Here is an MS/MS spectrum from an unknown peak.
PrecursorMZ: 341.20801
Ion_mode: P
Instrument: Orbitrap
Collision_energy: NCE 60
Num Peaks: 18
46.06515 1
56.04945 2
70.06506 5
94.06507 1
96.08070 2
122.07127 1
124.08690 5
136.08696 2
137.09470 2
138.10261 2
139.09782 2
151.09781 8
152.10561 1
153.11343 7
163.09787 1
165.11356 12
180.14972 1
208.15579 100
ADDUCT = [M+H]+
FORMULA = C18H24N6O
SMILES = N1(c2cnnc(N(C)C)c2)CCN(C(=O)Nc2cccc(C)c2)CC1
